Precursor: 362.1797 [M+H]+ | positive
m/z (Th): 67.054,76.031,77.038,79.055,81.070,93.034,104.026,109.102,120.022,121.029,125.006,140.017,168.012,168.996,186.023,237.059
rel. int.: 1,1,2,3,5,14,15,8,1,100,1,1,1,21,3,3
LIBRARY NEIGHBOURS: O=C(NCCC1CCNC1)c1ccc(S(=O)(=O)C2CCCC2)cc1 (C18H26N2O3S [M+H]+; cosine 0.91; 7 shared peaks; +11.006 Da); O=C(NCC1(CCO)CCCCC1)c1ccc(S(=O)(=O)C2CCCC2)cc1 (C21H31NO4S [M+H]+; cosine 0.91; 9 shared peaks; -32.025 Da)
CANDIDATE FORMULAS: C15H22F3N5O2 (-0.4 ppm), C10H28N5O7P (-0.6 ppm), C20H27NO3S (+3.5 ppm); 52 CHNOPSFCl formulas within 10 ppm
FORMULA: C20H27NO3S
FRAGMENTS: 168.996 C7H5O3S+; 109.102 C8H13+; 104.026 C7H4O+; 93.034 C6H5O+; 81.070 C6H9+
GROUPS: amide, sulfone, benzene ring
SMILES: O=C(NCC1(C2CC2)CCC1)c1ccc(S(=O)(=O)C2CCCC2)cc1
INSTRUMENT: Bruker timsTOF Pro 2
COLLISION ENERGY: 60 eV
CCS: 196.5
